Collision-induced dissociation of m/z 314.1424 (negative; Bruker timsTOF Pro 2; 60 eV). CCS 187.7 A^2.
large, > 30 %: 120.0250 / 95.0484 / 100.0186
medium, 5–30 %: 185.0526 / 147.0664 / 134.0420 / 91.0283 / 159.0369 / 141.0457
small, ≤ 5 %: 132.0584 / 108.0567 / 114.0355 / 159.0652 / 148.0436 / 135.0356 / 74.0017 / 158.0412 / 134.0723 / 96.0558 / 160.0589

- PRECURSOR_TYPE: [M-H]-
- Monoisotopic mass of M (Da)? 315.1495
- Precursor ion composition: C16H17FN5O-
- Identify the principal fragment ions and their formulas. 120.0250 C7H3FN-, 100.0186 C7H2N-, 95.0484 C6H7O-
- Seeing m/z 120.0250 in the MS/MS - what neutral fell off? C9H14N4O
- What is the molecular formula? C16H18FN5O
- Total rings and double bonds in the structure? 10
- Give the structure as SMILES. n1[nH]c(C2CC(OC)CN2Cc2ccc(C#N)c(F)c2)nc1C
